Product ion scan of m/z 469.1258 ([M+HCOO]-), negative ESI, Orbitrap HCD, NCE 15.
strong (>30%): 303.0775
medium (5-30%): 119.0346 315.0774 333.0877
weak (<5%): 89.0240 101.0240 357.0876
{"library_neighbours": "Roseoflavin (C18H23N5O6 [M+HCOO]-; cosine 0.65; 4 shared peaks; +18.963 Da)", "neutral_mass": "424.1289", "candidate_formulas": "C13H22F2N8O2S2 (+0.2 ppm), C21H25ClO7 (-3.0 ppm), C13H27Cl2FN4O6 (-3.7 ppm), C20H22F6OS (-4.6 ppm), C14H25ClN6O5S (-4.6 ppm); 120 CHNOPSFCl formulas within 5 ppm", "formula": "C21H25ClO7", "fragments": "315.0774 C18H16ClO3-, 303.0775 C17H16ClO3-, 119.0346 C4H7O4-", "groups": "alcohol, benzene ring, aryl chloride", "smiles": "CCOc1ccc(Cc2cc(C3(O)OC(CO)C(O)C(O)C3O)ccc2Cl)cc1", "name": "Dapagliflozin impurity"}
